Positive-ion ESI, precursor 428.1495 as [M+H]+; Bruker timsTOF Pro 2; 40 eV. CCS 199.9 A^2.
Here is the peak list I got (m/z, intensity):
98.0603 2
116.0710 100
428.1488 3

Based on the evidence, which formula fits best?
C18H25N3O7S
2D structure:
c1cc2c(cc1S(=O)(=O)N1CCN(C(=O)CN3CC(O)C(O)C3)CC1)OCCO2
